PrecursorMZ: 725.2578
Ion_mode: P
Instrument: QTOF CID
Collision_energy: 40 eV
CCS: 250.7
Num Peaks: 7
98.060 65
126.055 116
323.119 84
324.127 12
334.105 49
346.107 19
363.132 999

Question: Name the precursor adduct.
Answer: [2M+H]+
Question: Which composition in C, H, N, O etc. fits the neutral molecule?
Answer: C19H17F3N2O2
Question: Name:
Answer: 6-oxo-N-[2-(trifluoromethyl)-[1,1'-biphenyl]-4-yl]piperidine-3-carboxamide
Question: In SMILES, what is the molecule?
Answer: FC(F)(F)c1cc(NC(=O)C2CCC(=O)NC2)ccc1-c1ccccc1
